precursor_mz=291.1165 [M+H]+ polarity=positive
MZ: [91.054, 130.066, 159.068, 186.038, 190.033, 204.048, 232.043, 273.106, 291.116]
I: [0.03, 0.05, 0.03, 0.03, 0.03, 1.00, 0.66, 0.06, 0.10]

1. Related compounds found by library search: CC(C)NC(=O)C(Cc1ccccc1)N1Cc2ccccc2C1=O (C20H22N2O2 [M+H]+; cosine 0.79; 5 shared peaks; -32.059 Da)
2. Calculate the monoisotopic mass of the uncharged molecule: 290.1089
3. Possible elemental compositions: C15H18N2O2S (+1.1 ppm), C12H16F2N2O4 (+4.9 ppm), C8H21ClFN4O2P (+6.0 ppm); 38 CHNOPSFCl formulas within 10 ppm
4. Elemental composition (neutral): C15H18N2O2S
5. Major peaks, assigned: 273.106 C15H17N2OS+; 232.043 C12H10NO2S+; 204.048 C11H10NOS+
6. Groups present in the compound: amide, thioether, benzene ring
7. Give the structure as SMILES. CCCNC(=O)CSCc1cc(-c2ccccc2)on1
8. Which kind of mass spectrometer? Bruker timsTOF Pro 2
9. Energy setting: 20 eV
10. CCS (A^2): 171.0
